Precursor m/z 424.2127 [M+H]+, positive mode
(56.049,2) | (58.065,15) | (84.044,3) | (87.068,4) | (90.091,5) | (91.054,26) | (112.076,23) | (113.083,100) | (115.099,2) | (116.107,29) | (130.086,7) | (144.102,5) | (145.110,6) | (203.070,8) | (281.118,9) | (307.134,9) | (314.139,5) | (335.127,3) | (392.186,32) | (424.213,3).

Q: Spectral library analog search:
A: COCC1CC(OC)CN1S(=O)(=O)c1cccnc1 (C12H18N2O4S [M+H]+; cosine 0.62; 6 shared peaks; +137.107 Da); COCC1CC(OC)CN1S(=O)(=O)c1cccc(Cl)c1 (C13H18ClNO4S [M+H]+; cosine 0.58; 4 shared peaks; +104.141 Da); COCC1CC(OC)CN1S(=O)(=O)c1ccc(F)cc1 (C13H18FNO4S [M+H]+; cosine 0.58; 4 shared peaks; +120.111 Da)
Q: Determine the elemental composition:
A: C25H29NO5
Q: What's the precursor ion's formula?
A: C25H30NO5+
Q: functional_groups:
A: amide; methoxy; benzene ring
Q: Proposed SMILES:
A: COCCCNC(=O)C(C)Oc1cc(C)cc2oc(=O)c(Cc3ccccc3)c(C)c12
Q: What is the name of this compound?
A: 2-[(3-benzyl-4,7-dimethyl-2-oxo-2H-chromen-5-yl)oxy]-N-(3-methoxypropyl)propanamide
Q: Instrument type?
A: Orbitrap ID-X
Q: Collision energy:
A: NCE 30%
